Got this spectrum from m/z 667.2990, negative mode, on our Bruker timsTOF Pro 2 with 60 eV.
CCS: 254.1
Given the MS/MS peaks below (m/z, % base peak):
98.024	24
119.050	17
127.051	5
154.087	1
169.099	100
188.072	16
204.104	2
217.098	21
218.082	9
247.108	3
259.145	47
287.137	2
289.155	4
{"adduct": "[2M-H]-", "formula": "C17H22N2O5", "fragments": "259.145 C15H19N2O2-, 169.099 C8H13N2O2-, 98.024 C4H4NO2-", "groups": "carboxylic acid; amide; lactam; methoxy; benzene ring", "smiles": "COc1ccc(CNC(=O)C2CC(=O)N(C(C)C)C2)cc1C(=O)O"}
